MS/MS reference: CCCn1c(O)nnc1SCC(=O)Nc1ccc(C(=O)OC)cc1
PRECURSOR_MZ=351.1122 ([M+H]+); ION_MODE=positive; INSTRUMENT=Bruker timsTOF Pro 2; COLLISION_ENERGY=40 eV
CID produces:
[200.049,20]  [172.055,7]  [164.071,4]  [162.056,3]  [159.999,4]
[158.003,85]  [152.071,3]  [144.044,2]  [132.003,5]  [130.007,100]
[120.045,23]  [111.997,12]  [102.037,6]  [92.049,2]  [71.024,10]
CCS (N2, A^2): 189.0
